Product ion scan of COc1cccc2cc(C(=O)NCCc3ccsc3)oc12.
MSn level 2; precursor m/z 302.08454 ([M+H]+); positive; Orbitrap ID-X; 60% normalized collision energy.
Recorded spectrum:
HIGH (>30%): 111.02613 / 175.03906. MID (5-30%): 44.97926 / 62.01827 / 67.05402 / 89.03840 / 91.05403 / 95.04894 / 117.03336 / 119.04900 / 121.06465. LOW (<5%): 46.99488.
